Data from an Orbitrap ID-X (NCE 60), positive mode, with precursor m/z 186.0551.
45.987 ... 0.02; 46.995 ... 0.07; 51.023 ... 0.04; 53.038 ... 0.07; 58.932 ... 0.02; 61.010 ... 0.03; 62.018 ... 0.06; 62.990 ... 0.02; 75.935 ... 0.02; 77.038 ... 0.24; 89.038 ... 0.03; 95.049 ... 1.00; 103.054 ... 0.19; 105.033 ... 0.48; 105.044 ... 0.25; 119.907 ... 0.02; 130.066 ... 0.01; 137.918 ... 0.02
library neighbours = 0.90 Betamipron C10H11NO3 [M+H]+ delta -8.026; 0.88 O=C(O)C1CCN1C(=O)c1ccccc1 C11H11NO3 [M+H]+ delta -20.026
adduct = [M+H-H2O]+
candidate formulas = C11H9NO3 (+0.7 ppm), C9H11F2NS (+1.8 ppm), C6H10ClN5O (+4.9 ppm); 5 CHNOPSFCl formulas within 5 ppm
formula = C11H9NO3
precursor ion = C11H8NO2+
smiles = Cc1nc(C(=O)O)c(-c2ccccc2)o1
